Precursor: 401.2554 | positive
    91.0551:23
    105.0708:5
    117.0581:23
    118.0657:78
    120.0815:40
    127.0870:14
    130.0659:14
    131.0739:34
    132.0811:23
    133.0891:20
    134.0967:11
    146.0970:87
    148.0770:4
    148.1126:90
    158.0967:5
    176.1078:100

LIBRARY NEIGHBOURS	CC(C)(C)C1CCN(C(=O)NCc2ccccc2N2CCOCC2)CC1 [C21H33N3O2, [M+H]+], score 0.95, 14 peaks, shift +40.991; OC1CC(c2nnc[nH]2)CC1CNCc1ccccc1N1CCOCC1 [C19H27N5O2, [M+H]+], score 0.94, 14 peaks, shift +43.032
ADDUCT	[M+H]+
NEUTRAL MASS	400.2474
FORMULA	C22H32N4O3
PRECURSOR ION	C22H33N4O3+
SMILES	CN(Cc1ccccc1N1CCOCC1)C(=O)NC1CCN(C(=O)C2CC2)CC1
NAME	1-(1-cyclopropanecarbonylpiperidin-4-yl)-3-methyl-3-{[2-(morpholin-4-yl)phenyl]methyl}urea
INSTRUMENT	Bruker timsTOF Pro 2
COLLISION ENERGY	60 eV
CCS	199.0
